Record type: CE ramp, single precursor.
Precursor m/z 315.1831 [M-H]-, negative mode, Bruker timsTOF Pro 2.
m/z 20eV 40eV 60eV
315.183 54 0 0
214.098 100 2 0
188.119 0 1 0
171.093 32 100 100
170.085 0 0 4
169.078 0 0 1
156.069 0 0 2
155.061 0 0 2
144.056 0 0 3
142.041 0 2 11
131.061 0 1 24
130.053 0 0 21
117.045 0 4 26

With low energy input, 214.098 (C12H12N3O-) is the prominent product ion; with high energy input, 171.093 (C11H11N2-) is.
Q: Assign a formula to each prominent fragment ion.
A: 214.098 C12H12N3O-; 171.093 C11H11N2-; 142.041 C8H4N3-; 131.061 C8H7N2-; 130.053 C8H6N2-; 117.045 C7H5N2-
Q: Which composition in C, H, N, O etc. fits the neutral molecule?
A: C17H24N4O2
Q: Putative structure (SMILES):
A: CC(C)C(NC(=O)N1CCCC(O)C1)c1nc2ccccc2[nH]1
Q: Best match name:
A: N-[1-(1H-1,3-benzodiazol-2-yl)-2-methylpropyl]-3-hydroxypiperidine-1-carboxamide
